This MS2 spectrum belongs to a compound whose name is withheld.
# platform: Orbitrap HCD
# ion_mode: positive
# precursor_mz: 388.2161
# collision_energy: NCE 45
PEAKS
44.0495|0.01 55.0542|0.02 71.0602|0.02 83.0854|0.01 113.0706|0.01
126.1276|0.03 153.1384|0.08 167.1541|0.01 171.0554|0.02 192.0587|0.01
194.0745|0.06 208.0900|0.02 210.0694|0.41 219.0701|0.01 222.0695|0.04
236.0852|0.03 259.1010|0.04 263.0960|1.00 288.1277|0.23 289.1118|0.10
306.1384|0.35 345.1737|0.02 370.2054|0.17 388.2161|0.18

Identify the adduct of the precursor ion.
[M+H]+
Candidate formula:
C20H29N5OS
Which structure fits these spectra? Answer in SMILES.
Cc1scc2nc(C(=O)N3CCN(C4CCCCC4)CC3)nc(N(C)C)c12
Substance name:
2-(4-CYCLOHEXYLPIPERAZINE-1-CARBONYL)-N,N,5-TRIMETHYLTHIENO[3,4-D]PYRIMIDIN-4-AMINE
